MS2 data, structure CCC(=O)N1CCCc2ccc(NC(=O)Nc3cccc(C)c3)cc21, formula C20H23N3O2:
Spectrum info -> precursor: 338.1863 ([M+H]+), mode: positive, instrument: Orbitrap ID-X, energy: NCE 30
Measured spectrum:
5–30 %: 175.0865 [C10H11N2O+]
> 30 %: 108.0806 [C7H10N+] 231.1127 [C13H15N2O2+]
